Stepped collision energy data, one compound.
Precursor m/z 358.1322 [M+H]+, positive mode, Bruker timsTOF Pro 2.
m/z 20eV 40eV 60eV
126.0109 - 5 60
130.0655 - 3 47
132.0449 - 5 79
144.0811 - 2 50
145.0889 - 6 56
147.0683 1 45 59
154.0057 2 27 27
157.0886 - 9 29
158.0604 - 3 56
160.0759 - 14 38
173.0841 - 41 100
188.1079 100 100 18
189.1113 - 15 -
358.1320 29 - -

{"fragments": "188.1079 C12H14NO+; 160.0759 C10H10NO+; 158.0604 C10H8NO+; 157.0886 C11H11N+; 154.0057 C7H5ClNO+; 145.0889 C10H11N+; 144.0811 C10H10N+; 132.0449 C8H6NO+", "formula": "C19H20ClN3O2", "smiles": "COc1ccc2[nH]cc(C(C)CNC(=O)c3cnc(C)cc3Cl)c2c1"}
